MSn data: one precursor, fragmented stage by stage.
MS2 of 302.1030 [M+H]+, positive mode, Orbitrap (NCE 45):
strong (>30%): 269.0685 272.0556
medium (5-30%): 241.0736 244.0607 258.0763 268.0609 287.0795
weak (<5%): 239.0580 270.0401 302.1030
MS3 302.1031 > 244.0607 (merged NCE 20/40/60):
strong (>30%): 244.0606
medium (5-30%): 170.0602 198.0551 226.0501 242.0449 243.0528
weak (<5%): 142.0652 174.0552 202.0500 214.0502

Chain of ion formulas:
C16H16NO5+ -(C3H6O)-> C13H10NO4+
Top-ranked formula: C16H15NO5. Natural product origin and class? Alkaloids / Anthranilic acid alkaloids / Acridone alkaloids. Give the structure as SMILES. COc1cc2c(c(O)c1OC)c(=O)c1cccc(O)c1n2C. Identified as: 1,5-dihydroxy-2,3-dimethoxy-10-methyl-9-acridone. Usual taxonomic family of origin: Rutaceae.
